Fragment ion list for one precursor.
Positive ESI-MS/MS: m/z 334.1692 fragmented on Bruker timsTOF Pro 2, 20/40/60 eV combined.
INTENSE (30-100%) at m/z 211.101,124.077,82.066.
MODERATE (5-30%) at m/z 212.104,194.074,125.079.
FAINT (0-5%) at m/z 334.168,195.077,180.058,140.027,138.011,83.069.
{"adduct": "[M+H]+", "formula": "C18H24ClN3O", "smiles": "C(NC(C)c1c(C)noc1C)C1CCN(c2ccccc2Cl)C1"}
